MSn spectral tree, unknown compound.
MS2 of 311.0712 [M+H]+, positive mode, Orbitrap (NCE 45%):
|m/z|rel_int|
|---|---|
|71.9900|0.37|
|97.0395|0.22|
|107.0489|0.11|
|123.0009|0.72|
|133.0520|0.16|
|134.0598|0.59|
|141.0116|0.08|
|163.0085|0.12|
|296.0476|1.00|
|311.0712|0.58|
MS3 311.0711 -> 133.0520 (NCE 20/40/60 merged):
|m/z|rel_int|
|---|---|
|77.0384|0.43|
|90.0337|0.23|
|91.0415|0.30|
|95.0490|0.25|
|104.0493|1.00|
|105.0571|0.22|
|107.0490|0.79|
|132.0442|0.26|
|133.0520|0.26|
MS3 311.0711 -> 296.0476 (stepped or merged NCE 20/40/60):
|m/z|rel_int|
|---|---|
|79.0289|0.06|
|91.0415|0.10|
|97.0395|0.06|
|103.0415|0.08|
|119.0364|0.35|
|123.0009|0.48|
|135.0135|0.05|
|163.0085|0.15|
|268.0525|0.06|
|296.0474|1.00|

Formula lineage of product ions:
C14H11N6OS+ -(CH3)-> C13H8N6OS+
Q: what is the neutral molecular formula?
C14H10N6OS
What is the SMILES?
COc1ccccc1-c1nnc2sc(-c3cnccn3)nn12
